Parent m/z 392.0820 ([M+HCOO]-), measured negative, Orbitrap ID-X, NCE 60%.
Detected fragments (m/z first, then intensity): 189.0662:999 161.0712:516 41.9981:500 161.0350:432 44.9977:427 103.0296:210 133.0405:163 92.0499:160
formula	C17H15ClFN3O2
groups	amide; lactam; benzene ring; pyridine; aryl fluoride; aryl chloride
name	EiM08-09420
smiles	O=C(NCc1cccnc1)C1CC(=O)N(c2ccc(Cl)c(F)c2)C1
